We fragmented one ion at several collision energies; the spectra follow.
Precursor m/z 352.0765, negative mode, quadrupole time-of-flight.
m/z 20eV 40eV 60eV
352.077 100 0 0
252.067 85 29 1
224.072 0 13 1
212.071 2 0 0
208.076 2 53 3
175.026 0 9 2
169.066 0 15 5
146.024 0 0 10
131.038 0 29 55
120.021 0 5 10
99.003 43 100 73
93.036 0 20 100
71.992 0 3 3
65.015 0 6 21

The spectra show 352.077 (C18H14N3O3S-) as the strongest signal at low energy, with 93.036 (C6H5O-) taking its place at high energy.
Adduct	[M-H]-
Fragments	252.067 C15H10NO3-, 224.072 C14H10NO2-, 208.076 C14H10NO-, 169.066 C12H9O-, 146.024 C8H4NO2-, 131.038 C8H5NO-, 99.003 C3H3N2S-, 93.036 C6H5O-
Formula	C18H15N3O3S
Smiles	O=C(CNC(=O)c1ccc(Oc2ccccc2)cc1)Nc1nccs1
